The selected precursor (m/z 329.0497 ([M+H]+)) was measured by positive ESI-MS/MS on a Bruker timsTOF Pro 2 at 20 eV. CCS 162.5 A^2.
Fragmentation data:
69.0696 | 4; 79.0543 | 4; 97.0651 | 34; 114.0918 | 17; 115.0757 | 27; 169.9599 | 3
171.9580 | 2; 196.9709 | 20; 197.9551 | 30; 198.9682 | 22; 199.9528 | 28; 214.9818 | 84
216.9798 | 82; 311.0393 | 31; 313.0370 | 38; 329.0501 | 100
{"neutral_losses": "H2O (water) to 311.0393", "formula": "C13H17BrN2O3", "smiles": "Cc1ccc(Br)c(C(=O)NC2(CCO)CCOC2)n1"}
